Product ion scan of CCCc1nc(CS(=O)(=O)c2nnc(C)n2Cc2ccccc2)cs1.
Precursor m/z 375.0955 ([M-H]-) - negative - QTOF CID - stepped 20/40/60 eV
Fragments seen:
n	MZ	Relative intensity
1	131.0614	1000
2	375.0957	668
3	236.0500	538
4	242.0761	300
5	82.0415	134
6	311.1332	115
7	130.0531	92
8	235.0411	49
Collision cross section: 188.4
